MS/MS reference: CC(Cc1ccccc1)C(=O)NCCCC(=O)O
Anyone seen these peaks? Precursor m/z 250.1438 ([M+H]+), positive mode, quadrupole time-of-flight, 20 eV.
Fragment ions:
119.0858   100 "C9H11+" | 91.0546   65 "C7H7+" | 86.0601   55 "C4H8NO+" | 104.0710   21 "C4H10NO2+" | 87.0441   6 "C4H7O2+" | 147.0806   5 "C10H11O+" | 250.1456   3 "C14H20NO3+"
Collision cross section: 154.6
